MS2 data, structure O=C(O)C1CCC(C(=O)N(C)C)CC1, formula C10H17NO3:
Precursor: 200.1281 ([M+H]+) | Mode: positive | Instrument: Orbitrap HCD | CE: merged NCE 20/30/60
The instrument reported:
TALL (30-100%)	182.1176 [C10H16NO2+], 154.1226 [C9H16NO+], 72.0442 [C3H6NO+]
MEDIUM (5-30%)	200.1282 [C10H18NO3+], 81.0696 [C6H9+]
SHORT (0-5%)	79.0539 [C6H7+]
